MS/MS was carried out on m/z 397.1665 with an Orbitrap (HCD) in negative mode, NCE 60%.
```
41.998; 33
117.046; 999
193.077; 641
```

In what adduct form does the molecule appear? [M-H]-
Formulas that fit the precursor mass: C16H32ClN2O5P (+0.1 ppm), C24H22N4O2 (-1.3 ppm), C23H26O6 (+2.1 ppm), C17H22N10S (-3.0 ppm); 53 CHNOPSFCl formulas within 5 ppm
Assigned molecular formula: C24H22N4O2
Best-matching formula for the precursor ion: C24H21N4O2-
Main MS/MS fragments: 193.077 C13H9N2-, 117.046 C7H5N2-, 41.998 CNO-
Identify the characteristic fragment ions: 41.998 = cyanate
Proposed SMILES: CN(C)C(=O)Cc1ccc(NC(=O)c2ccc(-n3cnc4ccccc43)cc2)cc1
